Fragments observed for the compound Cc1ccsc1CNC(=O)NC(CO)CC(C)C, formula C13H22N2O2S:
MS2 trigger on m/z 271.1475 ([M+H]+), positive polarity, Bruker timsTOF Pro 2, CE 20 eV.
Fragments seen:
Peak m/z   I(rel)     assignment
--------------------------------
83.0863    0.074      C6H11+
111.0266   0.354      C6H7S+
118.1233   1.000      C6H16NO+
173.1290   0.030      C8H17N2O2+
271.1485   0.024      C13H23N2O2S+
